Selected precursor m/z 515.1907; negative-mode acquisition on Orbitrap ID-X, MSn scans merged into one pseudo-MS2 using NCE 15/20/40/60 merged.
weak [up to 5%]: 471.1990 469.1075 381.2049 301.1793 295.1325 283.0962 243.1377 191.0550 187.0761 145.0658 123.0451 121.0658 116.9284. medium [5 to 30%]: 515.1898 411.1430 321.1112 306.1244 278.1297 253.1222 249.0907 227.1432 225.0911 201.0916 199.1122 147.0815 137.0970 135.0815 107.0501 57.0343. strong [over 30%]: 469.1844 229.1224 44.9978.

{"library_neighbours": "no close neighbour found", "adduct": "[M+HCOO]-", "candidate_formulas": "C14H31ClN10O4S (-3.0 ppm), C26H30O8 (-3.3 ppm), C31H23FN4 (+3.9 ppm), C18H32ClFN4O7 (-4.0 ppm); 129 CHNOPSFCl formulas within 5 ppm", "formula": "C26H30O8", "fragments": "469.1844 C26H29O8-, 321.1112 C20H17O4-, 278.1297 C19H18O2-, 249.0907 C17H13O2-, 229.1224 C15H17O2-, 201.0916 C13H13O2-, 199.1122 C14H15O-, 44.9978 CHO2-", "class": "Prenol lipids / Triterpenoids", "np_class": "Terpenoids; Triterpenoids; Limonoids", "smiles": "C12CC(=O)C3(C)C(CCC4(C)C(c5ccoc5)OC(=O)C5OC543)C13COC(=O)CC3OC2(C)C", "name": "Limonin", "reported_from": "Citrus reticulata, Citrus medica, Citrus deliciosa, among others"}
